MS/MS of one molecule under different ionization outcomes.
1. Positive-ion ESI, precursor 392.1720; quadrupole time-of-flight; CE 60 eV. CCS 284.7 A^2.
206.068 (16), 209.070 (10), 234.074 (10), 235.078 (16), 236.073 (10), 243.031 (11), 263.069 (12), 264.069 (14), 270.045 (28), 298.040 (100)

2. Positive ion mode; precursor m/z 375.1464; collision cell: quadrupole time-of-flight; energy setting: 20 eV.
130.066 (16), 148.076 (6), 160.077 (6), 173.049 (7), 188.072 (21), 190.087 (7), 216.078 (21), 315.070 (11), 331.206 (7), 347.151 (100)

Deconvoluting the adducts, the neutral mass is 391.1647 from 392.1720 as [M+H]+; 391.1657 from 375.1464 as [M+H-NH3]+.
Q: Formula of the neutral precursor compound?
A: C21H21N5O3
Q: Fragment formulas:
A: from the [M+H]+ precursor, 206.068 C8H8N5O2+
Q: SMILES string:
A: COc1ccc(-n2nnc(C(=O)N3Cc4ccccc4CC3C(N)=O)c2C)cc1
